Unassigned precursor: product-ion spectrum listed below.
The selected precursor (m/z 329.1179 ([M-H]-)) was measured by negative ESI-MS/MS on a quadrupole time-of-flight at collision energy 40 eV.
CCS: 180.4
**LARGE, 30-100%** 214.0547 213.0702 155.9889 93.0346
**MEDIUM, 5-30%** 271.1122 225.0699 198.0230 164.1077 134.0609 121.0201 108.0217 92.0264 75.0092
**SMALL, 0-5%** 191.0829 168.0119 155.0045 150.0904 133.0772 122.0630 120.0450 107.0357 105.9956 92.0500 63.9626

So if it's [M-H]-, the molecule itself is 329.1179 + 1.0073 = 330.1252 Da.
Formula: C14H22N2O5S, +0.7 ppm, RDBE 5 (one of 64 candidates at 10 ppm).
Fragments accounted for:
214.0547 C9H12NO3S-, loss of C5H9NO2
213.0702 C9H13N2O2S-, loss of C5H8O3
198.0230 C8H8NO3S-, loss of C6H13NO2
155.9889 C6H4O3S-, loss of C8H17N2O2
93.0346 C6H5O-, loss of C8H16N2O4S
Substructure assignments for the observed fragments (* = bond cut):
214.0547 *Oc1ccc(S(=O)(=O)NC(C)C)cc1
155.9889 *Oc1ccc(S(*)(=O)=O)cc1
93.0346 *Oc1ccc(*)cc1
The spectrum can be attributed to N-(3-hydroxypropyl)-2-{4-[(propan-2-yl)sulfamoyl]phenoxy}acetamide, C14H22N2O5S, CC(C)NS(=O)(=O)c1ccc(OCC(=O)NCCCO)cc1.
